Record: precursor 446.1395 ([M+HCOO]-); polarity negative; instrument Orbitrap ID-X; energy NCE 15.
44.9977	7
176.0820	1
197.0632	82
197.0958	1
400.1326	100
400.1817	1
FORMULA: C20H23N3O4S
PRECURSOR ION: C21H24N3O6S-
NEUTRAL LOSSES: CH2O2 (formic acid from the adduct) to 400.1326
GROUPS: amide; sulfone; benzene ring; furan; pyrazole
SMILES: S(=O)(=O)(c1ccc(CC(=O)NCc2ccc(-c3ccnn3C)o2)cc1)C(C)C
